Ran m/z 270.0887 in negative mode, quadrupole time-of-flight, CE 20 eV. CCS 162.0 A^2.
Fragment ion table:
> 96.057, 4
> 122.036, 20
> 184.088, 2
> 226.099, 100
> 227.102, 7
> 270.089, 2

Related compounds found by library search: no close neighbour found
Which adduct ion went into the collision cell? [M-H]-
Theoretical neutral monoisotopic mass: 271.0957
Which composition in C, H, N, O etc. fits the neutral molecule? C14H13N3O3
Product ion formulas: 226.099 C13H12N3O-; 122.036 C5H4N3O-; 96.057 C4H6N3-
Candidate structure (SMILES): Cc1cc(NC(=O)C2Cc3ccccc3C(=O)O2)[nH]n1
